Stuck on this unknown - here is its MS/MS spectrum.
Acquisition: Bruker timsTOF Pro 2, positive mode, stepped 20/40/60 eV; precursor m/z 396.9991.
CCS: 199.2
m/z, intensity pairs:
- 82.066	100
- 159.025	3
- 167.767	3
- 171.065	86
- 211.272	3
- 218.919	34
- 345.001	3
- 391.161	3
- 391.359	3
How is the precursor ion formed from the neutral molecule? [M+H]+
Which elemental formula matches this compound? C13H18BrClN2O3S
Identify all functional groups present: methoxy; secondary amine; sulfonamide; benzene ring; piperidine; aryl chloride; aryl bromide
Inferred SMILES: CNC1CCN(S(=O)(=O)c2cc(Cl)c(OC)cc2Br)CC1
